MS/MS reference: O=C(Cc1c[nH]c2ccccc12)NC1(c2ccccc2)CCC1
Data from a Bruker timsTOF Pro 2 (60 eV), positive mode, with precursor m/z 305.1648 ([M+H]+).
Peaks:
[130.0656, 1.00]
[91.0545, 0.44]
[103.0546, 0.42]
[116.0622, 0.09]
[77.0387, 0.08]
[115.0545, 0.06]
[131.0864, 0.05]
Ion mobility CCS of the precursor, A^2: 249.8
